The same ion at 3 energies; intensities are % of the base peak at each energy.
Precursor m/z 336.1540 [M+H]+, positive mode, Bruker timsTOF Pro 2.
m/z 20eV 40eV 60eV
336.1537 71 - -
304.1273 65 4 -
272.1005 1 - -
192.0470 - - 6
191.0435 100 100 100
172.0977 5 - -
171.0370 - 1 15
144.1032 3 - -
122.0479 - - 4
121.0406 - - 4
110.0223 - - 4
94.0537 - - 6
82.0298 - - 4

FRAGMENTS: 304.1273 C13H17F3N3O2+; 191.0435 C7H6F3N2O+
FORMULA: C14H20F3N3O3
SMILES: COCC1CC(OC)CN1C(=O)c1cn(CC(F)(F)F)nc1C
